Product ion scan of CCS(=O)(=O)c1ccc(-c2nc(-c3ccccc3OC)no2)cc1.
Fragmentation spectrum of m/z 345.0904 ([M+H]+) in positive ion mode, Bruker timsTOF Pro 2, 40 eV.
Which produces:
93.0341		12 (C6H5O+)
121.0289		100
168.9959		6
197.0269		26
